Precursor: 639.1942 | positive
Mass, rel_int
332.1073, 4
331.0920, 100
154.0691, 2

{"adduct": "[2M+Na]+", "formula": "C15H20N2OS2", "smiles": "C(Cc1ccsc1)C(=O)NC(C)(C)c1nc(C)c(C)s1", "instrument": "Bruker timsTOF Pro 2", "collision_energy": "40 eV", "ccs": "237.4"}
